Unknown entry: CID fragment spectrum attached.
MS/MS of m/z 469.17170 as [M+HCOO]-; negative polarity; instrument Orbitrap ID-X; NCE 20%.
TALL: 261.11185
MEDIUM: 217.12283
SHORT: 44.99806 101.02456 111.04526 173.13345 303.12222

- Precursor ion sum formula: C22H29O11-
- Assign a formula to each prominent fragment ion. 217.12283 C14H17O2-
- Precursor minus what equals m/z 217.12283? C8H12O9
- What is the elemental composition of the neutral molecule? C21H28O9
- Rings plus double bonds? 8
- Suggested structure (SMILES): C=C1C(=O)OC2C=C(C)CCC=C(C(=O)OC3OC(CO)C(O)C(O)C3O)CCC12
- Assigned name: Ainsliaside B
